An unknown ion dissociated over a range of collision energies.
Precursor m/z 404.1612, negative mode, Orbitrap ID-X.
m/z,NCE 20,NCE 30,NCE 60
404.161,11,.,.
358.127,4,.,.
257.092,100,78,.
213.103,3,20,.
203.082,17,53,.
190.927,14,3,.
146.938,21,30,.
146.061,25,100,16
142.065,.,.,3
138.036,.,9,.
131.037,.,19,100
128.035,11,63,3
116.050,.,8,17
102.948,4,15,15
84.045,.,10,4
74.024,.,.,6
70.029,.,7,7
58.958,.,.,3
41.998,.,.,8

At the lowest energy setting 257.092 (C14H13N2O3-) is the base peak; at the highest, 131.037 (C8H5NO-) is.
Identify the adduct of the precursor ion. [M-H]-. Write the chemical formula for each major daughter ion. 257.092 C14H13N2O3-, 213.103 C13H13N2O-, 203.082 C11H11N2O2-, 146.061 C9H8NO-, 131.037 C8H5NO-, 128.035 C5H6NO3-, 116.050 C8H6N-, 84.045 C4H6NO-. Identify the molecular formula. C23H23N3O4. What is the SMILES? COc1ccc2c(ccn2CCC(=O)NC(Cc2c[nH]c3ccccc23)C(=O)O)c1.
